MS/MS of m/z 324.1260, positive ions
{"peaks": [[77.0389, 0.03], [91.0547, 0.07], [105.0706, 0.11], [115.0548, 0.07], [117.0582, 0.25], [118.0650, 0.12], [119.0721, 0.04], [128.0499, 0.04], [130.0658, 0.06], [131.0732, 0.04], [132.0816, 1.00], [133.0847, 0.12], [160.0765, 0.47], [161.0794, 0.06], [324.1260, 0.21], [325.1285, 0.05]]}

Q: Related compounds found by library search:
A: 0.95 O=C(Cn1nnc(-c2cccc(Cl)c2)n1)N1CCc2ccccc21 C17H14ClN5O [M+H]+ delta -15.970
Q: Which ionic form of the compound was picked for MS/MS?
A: [M+H]+
Q: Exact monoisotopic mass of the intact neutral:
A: 323.1182
Q: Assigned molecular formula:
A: C17H14FN5O
Q: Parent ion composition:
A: C17H15FN5O+
Q: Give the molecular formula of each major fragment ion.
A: 160.0765 C10H10NO+; 128.0499 C9H6N+; 91.0547 C7H7+; 77.0389 C6H5+
Q: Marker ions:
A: 91.0547 = benzyl/tropylium; 77.0389 = phenyl
Q: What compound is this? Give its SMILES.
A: O=C(Cn1nnc(-c2cccc(F)c2)n1)N1CCc2ccccc21
Q: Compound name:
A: 1-(2,3-dihydro-1H-indol-1-yl)-2-[5-(3-fluorophenyl)-2H-1,2,3,4-tetrazol-2-yl]ethan-1-one
Q: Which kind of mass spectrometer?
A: Bruker timsTOF Pro 2
Q: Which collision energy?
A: 20/40/60 eV combined
Q: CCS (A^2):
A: 180.6
